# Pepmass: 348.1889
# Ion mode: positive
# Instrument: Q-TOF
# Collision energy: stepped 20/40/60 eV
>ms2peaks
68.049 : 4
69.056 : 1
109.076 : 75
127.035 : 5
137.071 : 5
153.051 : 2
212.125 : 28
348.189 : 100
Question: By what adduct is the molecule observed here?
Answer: [M+H]+
Question: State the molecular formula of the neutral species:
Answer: C19H23F2N3O
Question: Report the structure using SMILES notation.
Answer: c1(C)[nH]nc(C)c1CC(=O)N1CCC(Cc2cccc(F)c2F)CC1
